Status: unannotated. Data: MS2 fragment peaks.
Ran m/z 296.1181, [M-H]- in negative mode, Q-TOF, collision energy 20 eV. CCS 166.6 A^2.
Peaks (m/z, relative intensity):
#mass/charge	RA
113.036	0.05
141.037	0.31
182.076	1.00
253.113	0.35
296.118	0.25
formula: C12H19N5O2S
name: (2-{[4-cyclopropyl-5-(propan-2-yl)-4H-1,2,4-triazol-3-yl]sulfanyl}propanoyl)urea
smiles: CC(Sc1nnc(C(C)C)n1C1CC1)C(=O)NC(N)=O
